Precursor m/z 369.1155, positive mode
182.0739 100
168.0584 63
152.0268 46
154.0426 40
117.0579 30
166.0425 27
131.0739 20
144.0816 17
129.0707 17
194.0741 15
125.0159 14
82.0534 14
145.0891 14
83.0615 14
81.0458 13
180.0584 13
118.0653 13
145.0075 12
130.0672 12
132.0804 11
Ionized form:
[M+H]+
Assigned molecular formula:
C16H21ClN4O2S
Fragmentation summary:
182.0739 C8H12N3S+; 168.0584 C7H10N3S+; 152.0268 C8H7ClN+
SMILES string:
Cc1c(Cl)cccc1N1CCCN(S(=O)(=O)c2cn(C)cn2)CC1
What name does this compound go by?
1-(3-chloro-2-methylphenyl)-4-[(1-methyl-1H-imidazol-4-yl)sulfonyl]-1,4-diazepane
Instrument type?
Bruker timsTOF Pro 2
Energy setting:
60 eV
Collision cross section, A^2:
181.6
